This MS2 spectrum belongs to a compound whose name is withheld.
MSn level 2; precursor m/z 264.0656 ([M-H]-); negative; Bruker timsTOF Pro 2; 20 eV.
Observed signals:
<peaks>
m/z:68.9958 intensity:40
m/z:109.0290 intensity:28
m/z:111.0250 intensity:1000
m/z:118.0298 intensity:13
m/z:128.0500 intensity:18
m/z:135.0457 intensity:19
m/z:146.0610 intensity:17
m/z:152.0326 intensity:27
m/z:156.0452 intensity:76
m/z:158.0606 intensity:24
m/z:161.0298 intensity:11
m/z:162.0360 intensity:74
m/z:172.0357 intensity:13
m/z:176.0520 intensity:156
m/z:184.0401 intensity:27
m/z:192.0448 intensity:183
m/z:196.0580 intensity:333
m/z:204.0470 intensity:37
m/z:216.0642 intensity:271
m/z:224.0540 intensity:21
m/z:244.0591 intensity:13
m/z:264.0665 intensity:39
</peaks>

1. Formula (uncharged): C11H11F4NO2
2. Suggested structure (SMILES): C(NC(=O)C(C)Oc1ccccc1F)C(F)(F)F
